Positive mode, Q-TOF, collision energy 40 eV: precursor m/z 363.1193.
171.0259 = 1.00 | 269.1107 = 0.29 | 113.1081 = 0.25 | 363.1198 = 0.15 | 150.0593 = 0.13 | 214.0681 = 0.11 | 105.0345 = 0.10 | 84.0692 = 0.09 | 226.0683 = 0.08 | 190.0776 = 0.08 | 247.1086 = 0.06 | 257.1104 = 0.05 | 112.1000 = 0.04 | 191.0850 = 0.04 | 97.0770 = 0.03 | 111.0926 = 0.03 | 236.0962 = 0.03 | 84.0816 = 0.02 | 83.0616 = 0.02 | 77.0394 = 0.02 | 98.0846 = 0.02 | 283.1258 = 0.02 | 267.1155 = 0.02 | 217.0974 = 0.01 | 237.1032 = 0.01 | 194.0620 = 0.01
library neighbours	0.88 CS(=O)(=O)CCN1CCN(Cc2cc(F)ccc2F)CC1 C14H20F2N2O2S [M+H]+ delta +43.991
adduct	[M+H]+
neutral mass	362.1112
candidate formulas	C15H20F2N2O4S (+2.3 ppm), C20H17F3O3 (-2.6 ppm), C17H27ClO2S2 (-5.7 ppm); 119 CHNOPSFCl formulas within 10 ppm
formula	C15H20F2N2O4S
smiles	CS(=O)(=O)CCN1CCN(Cc2cccc3c2OC(F)(F)O3)CC1
name	1-[(2,2-difluoro-1,3-dioxaindan-4-yl)methyl]-4-(2-methanesulfonylethyl)piperazine
